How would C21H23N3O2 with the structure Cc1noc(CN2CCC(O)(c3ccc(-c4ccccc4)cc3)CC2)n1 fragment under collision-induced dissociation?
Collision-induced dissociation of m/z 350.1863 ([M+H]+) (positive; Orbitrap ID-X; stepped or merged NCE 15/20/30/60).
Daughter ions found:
high, 30-100%: 126.0661 | mid, 5-30%: 248.1436; 42.0337; 332.1761; 69.0444; 84.0804 | low, 0-5%: 266.1542; 56.0492; 207.1171; 204.0937; 219.1172
